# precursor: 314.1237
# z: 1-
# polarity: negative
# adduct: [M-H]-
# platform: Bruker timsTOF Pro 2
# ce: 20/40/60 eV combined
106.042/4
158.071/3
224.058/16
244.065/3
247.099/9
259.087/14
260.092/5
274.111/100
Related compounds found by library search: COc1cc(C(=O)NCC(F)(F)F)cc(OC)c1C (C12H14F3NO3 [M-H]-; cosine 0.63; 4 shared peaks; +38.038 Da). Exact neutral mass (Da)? 315.1307. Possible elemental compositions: C8H22FN7OS2 (-0.5 ppm), C13H16F3N5O (+0.9 ppm), C16H15F2N5 (+4.5 ppm), C10H17N7O5 (+5.9 ppm); 38 CHNOPSFCl formulas within 10 ppm. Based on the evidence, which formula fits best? C13H16F3N5O. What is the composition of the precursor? C13H15F3N5O-. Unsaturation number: 7. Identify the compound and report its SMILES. C(F)(F)(F)C(NC(=O)c1cc(C)n[nH]1)c1c(C)nn(C)c1C. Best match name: 3-methyl-N-[2,2,2-trifluoro-1-(1,3,5-trimethyl-1H-pyrazol-4-yl)ethyl]-1H-pyrazole-5-carboxamide.
